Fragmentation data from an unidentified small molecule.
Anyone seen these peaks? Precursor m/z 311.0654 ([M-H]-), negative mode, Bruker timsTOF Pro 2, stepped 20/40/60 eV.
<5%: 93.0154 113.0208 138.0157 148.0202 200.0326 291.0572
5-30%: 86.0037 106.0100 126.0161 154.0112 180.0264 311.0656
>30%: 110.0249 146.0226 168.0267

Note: [M-H]- assumed; M = 311.0654 + 1.0073 = 312.0727 Da.
Taking C14H11F3N2O3 from the 73 candidates at 10 ppm (+1.6 ppm error, RDBE 9).
Identify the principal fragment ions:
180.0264 C9H4F2NO-, loss of C5H6FNO2
168.0267 C8H4F2NO-, loss of C6H6FNO2
154.0112 C7H2F2NO-, loss of C7H8FNO2
146.0226 C6H3F3N-, loss of C8H7NO3
126.0161 C6H2F2N-, loss of C8H8FNO3
110.0249 C5H4NO2-, loss of C9H6F3NO
106.0100 C6HFN-, loss of C8H9F2NO3
Fragments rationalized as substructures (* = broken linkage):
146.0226 *Nc1ccc(F)c(F)c1F
110.0249 *NC(=O)c1ccco1
Spectrum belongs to 3-[(furan-2-yl)formamido]-N-(2,3,4-trifluorophenyl)propanamide (C14H11F3N2O3); structure given as O=C(CCNC(=O)c1ccco1)Nc1ccc(F)c(F)c1F.
